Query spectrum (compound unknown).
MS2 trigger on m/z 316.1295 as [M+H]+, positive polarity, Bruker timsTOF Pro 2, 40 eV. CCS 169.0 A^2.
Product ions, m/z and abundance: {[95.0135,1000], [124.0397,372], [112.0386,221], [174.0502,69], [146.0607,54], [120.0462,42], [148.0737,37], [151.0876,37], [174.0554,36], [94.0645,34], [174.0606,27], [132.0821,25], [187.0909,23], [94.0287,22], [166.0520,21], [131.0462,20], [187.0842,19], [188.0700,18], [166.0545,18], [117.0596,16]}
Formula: C16H17N3O4
Smiles: CNC(=O)c1cccc(NC(=O)CCNC(=O)c2ccco2)c1
